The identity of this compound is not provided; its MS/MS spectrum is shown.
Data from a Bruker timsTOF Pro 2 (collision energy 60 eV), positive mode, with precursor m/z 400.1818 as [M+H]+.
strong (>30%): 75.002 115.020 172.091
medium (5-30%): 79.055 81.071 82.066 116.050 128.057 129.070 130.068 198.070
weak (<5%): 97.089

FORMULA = C20H25N5O2S
SMILES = CC(C)CCc1nnc(NC(=O)NC2(c3ccc(C#N)cc3)CCOCC2)s1
